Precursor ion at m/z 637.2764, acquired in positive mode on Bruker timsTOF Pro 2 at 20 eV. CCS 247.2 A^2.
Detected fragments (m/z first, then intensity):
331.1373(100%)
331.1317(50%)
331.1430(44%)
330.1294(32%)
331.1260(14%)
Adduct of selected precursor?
[2M+Na]+
From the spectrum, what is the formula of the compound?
C17H17N5O
